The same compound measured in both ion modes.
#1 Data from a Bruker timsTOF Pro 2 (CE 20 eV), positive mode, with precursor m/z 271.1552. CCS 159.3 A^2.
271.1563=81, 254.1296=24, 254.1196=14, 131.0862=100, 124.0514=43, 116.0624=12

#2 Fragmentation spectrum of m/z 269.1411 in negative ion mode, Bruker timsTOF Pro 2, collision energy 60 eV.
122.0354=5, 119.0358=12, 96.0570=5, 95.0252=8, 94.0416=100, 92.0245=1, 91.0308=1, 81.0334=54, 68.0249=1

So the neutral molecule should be 270.1479 from 271.1552 as [M+H]+; 270.1484 from 269.1411 as [M-H]-.
Q: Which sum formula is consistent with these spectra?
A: C15H18N4O
Q: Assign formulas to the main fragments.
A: from the [M-H]- precursor, 122.0354 C5H4N3O-, 119.0358 C5H3N4-, 96.0570 C4H6N3-, 94.0416 C4H4N3-, 81.0334 C5H5O-
Q: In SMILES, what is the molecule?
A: O=C(CCc1nnc[nH]1)NC(c1ccccc1)C1CC1
Q: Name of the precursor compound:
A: N-[cyclopropyl(phenyl)methyl]-3-(4H-1,2,4-triazol-3-yl)propanamide
